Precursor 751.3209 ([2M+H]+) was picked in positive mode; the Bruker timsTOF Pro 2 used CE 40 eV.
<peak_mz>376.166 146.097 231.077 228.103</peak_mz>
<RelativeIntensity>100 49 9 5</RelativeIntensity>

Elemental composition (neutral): C22H21N3O3
Peak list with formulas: 376.166 C22H22N3O3+; 231.077 C12H11N2O3+; 228.103 C14H14NO2+; 146.097 C10H12N+
Assigned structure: C(=O)(C1CC(=O)N(c2ccc3c(c2)CCC3)C1)N1CC(=O)Nc2ccccc21
